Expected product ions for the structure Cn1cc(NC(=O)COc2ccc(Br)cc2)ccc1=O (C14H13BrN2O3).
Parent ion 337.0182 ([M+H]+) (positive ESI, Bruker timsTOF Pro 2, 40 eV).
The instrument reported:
BEGIN PEAKS
{107.037, 6},
{108.045, 43},
{123.069, 10},
{124.064, 38},
{135.032, 28},
{137.071, 24},
{151.051, 28},
{165.066, 100}
END PEAKS
CCS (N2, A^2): 176.9
